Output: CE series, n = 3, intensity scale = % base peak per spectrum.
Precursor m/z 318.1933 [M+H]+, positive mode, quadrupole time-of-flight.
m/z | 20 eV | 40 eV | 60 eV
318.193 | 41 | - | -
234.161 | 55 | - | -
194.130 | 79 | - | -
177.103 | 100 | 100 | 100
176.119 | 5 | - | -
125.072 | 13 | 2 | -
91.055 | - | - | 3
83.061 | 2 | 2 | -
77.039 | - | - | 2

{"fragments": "234.161 C13H20N3O+, 194.130 C10H16N3O+, 177.103 C10H13N2O+, 125.072 C6H9N2O+", "formula": "C16H23N5O2", "smiles": "Cc1nc(C(C)(C)NC(=O)c2cc(C3CCCCC3)[nH]n2)no1"}
